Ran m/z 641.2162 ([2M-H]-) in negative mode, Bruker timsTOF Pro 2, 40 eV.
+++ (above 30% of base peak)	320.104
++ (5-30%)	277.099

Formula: C18H15N3O3
Groups: amide; benzene ring
Smiles: c1cccc(C2CC2C(=O)Nc2ccc(-c3noc(=O)[nH]3)cc2)c1
